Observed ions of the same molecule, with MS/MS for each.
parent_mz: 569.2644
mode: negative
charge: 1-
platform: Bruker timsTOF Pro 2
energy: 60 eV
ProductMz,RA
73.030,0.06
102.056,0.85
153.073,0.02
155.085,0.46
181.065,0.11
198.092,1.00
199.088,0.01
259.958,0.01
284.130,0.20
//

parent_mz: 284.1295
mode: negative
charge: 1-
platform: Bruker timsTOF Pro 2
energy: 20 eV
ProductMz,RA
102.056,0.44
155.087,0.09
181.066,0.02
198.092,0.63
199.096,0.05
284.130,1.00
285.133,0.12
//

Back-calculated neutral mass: 285.1358 from 569.2644 as [2M-H]-; 285.1368 from 284.1295 as [M-H]-.
{"formula": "C17H19NO3", "fragments": "from the [2M-H]- precursor, 284.130 C17H18NO3-, 198.092 C13H12NO-, 181.065 C13H9O-, 155.085 C12H11-, 102.056 C4H8NO2-", "smiles": "CC(CNC(=O)CCc1ccc2ccccc2c1)C(=O)O", "name": "2-methyl-3-[3-(naphthalen-2-yl)propanamido]propanoic acid"}
